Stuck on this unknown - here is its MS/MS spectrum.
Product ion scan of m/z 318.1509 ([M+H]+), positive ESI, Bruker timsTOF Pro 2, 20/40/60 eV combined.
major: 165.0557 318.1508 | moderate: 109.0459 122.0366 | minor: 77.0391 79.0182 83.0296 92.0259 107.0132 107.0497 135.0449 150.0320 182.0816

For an [M+H]+ ion, the uncharged species has mass 318.1509 - 1.0073 = 317.1436 Da.
At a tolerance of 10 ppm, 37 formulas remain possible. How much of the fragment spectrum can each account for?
C11H20FN7OS +0.7 ppm, 100%
C15H21F2NO4 -0.8 ppm, 100%
C18H20FNO3 +2.8 ppm, 98%
C12H21FN5O2P +6.1 ppm, 98%
C11H17F2N7O2 +7.7 ppm, 100%
Peak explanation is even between C18H20FNO3 and C15H21F2NO4. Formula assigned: C18H20FNO3 (+2.8 ppm, RDBE 9).
Diagnostic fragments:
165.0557 C9H9O3+, loss of C9H12FN
122.0366 C7H6O2+, loss of C11H15FNO
109.0459 C7H6F+, loss of C11H15NO3; fluorobenzyl
Here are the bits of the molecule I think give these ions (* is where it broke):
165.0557 *C(=O)c1ccc(OC)cc1OC
109.0459 *Cc1ccccc1F
Top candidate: N-[1-(2-fluorophenyl)propan-2-yl]-2,4-dimethoxybenzamide, C18H20FNO3, SMILES COc1ccc(C(=O)NC(C)Cc2ccccc2F)c(OC)c1
